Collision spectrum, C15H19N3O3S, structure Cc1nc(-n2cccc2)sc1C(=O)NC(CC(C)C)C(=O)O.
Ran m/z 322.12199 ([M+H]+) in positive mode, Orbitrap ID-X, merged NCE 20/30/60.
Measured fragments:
|Product m/z|RA|
|:---|:---|
|70.99487|16|
|104.04935|23|
|110.00580|53|
|122.00577|21|
|163.03228|37|
|191.02686|92|
|276.11611|78|
|322.12138|100|
